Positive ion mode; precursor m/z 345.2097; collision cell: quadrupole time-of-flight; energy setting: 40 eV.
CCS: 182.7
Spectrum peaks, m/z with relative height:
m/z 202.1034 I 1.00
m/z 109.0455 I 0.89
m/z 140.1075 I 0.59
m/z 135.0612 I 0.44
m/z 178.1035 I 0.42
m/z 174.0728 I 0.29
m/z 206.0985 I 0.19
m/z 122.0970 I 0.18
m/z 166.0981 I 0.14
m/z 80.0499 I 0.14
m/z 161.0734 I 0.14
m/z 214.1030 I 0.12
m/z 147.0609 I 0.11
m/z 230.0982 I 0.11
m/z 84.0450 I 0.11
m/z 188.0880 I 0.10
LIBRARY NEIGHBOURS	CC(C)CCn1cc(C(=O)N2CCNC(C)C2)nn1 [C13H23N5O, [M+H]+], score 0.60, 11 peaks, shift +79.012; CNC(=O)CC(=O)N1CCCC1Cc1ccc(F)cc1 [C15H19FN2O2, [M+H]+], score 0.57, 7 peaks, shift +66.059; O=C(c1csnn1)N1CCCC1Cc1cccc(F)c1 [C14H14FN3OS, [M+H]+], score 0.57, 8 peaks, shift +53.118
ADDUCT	[M+H]+
CANDIDATE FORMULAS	C9H26F2N10S (-1.9 ppm), C13H27F3N4O3 (-3.2 ppm), C19H25FN4O (+3.4 ppm), C19H33FS2 (+4.8 ppm), C11H29FN6O3S (+5.3 ppm); 30 CHNOPSFCl formulas within 10 ppm
FORMULA	C19H25FN4O
FRAGMENTS	178.1035 C11H13FN+; 135.0612 C9H8F+; 109.0455 C7H6F+
DIAGNOSTIC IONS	109.0455 = fluorobenzyl
GROUPS	amide, benzene ring, pyrrolidine, aryl fluoride
SMILES	CC(C)CCn1cc(C(=O)N2CCCC2Cc2ccc(F)cc2)nn1
